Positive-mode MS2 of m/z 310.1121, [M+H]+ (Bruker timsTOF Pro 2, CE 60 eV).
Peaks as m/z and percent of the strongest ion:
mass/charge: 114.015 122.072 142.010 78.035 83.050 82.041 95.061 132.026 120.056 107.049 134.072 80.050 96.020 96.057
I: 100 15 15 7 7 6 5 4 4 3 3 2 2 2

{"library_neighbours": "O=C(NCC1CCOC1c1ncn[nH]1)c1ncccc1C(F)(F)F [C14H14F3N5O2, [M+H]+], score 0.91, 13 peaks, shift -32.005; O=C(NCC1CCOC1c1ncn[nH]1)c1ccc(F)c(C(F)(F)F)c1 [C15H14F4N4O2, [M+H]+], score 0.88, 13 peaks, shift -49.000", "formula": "C13H13F2N5O2", "smiles": "O=C(NCC1CCOC1c1ncn[nH]1)c1ncc(F)cc1F"}
